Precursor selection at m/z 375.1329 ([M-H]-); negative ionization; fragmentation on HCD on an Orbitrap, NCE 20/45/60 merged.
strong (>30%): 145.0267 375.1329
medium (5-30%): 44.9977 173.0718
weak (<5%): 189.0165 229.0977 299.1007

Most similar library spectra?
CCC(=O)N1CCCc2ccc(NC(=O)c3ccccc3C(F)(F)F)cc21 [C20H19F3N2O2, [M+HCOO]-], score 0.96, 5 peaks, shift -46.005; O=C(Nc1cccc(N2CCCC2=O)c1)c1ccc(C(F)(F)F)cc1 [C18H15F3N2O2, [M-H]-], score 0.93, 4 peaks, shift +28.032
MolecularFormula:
C20H19F3N2O2
PRECURSOR_FORMULA:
C20H18F3N2O2-
Which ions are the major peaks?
229.0977 C13H13N2O2-; 173.0718 C10H9N2O-; 145.0267 C7H4F3-
Which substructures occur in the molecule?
amide; lactam; benzene ring; trifluoromethyl
Molecular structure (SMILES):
Cc1cc(NC(=O)c2ccccc2C(F)(F)F)ccc1N1CCCCC1=O
Molecule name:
N-[3-methyl-4-(2-oxopiperidin-1-yl)phenyl]-2-(trifluoromethyl)benzamide
